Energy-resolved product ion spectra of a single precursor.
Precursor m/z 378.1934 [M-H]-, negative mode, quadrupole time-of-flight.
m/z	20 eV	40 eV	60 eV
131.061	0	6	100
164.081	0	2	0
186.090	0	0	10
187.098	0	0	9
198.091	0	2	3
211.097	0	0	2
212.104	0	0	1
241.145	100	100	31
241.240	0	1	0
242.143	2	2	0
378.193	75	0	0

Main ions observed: 241.145 C14H17N4-. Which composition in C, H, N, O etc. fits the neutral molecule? C21H25N5O2. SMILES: COC(=O)c1cc(CNc2cc(-c3nnc4n3CCCCC4)ccc2C)c[nH]1.
